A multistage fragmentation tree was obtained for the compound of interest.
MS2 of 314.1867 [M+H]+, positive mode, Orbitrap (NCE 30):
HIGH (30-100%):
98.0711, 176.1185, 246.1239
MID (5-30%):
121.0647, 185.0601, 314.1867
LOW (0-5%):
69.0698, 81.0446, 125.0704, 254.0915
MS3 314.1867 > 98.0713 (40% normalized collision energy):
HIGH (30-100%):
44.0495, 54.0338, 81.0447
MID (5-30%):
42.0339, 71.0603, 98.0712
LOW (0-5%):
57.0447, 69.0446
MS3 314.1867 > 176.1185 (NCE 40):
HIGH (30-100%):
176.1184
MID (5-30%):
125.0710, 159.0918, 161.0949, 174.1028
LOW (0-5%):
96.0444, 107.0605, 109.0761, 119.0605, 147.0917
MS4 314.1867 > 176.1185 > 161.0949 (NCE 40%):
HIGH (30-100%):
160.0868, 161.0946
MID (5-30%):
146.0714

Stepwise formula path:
C18H24N3O2+ -(C14H16O2)-> C4H8N3+
C18H24N3O2+ -(C8H10O2)-> C10H14N3+ -(CH3)-> C9H11N3+
1. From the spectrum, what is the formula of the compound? C18H23N3O2
2. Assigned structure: COc1cccc(CC(=O)Nc2cnn(C3CCCC3)c2C)c1
